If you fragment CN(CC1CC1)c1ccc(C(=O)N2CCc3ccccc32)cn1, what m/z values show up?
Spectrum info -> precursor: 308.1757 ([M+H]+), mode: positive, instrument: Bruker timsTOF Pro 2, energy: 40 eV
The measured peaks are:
strong (>30%): 135.056 [C7H7N2O+]
medium (5-30%): 80.050 [C5H6N+] 107.061 [C6H7N2+] 137.071 [C7H9N2O+] 162.116 [C10H14N2+] 191.119 [C11H15N2O+] 254.129 [C15H16N3O+] 266.130 [C16H16N3O+]
CCS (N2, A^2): 179.6
